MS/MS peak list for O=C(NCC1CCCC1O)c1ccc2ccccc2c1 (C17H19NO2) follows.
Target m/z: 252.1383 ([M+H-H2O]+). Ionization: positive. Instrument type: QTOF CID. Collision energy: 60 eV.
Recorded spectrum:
77.040;14|79.055;15|126.047;23|127.055;100|129.068;5
CCS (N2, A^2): 161.3
